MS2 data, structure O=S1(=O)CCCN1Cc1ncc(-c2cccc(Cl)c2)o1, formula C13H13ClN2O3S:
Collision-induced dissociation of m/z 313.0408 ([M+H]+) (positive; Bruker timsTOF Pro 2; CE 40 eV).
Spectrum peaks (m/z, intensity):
INTENSE (over 30%): [137.0162]
MODERATE (5 to 30%): [192.0218 [C10H7ClNO+] / 102.0472]
FAINT (up to 5%): [138.9955 [C5H3N2OS+] / 101.0391]
CCS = 171.0
